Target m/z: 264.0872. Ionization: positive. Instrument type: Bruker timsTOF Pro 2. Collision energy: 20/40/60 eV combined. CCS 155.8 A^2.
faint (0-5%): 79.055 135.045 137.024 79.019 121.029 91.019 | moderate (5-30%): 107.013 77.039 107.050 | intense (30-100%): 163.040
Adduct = [M+H]+
Formula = C13H13NO5
Groups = carboxylic acid; amide; benzene ring
Smiles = N(C(=O)c1cccc2c1OCCO2)C1(C(=O)O)CC1
Name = 1-(2,3-dihydro-1,4-benzodioxine-5-amido)cyclopropane-1-carboxylic acid
